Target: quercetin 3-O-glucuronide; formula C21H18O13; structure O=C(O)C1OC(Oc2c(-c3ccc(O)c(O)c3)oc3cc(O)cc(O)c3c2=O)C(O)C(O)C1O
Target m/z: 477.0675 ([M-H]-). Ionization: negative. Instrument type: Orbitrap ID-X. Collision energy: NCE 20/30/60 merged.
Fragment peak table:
65.0029(0.02)
107.0135(0.06)
109.0291(0.03)
121.0292(0.06)
151.0033(0.24)
163.0033(0.04)
178.9981(0.07)
211.0394(0.02)
245.0446(0.04)
255.0290(0.05)
301.0343(1.00)
477.0661(0.24)
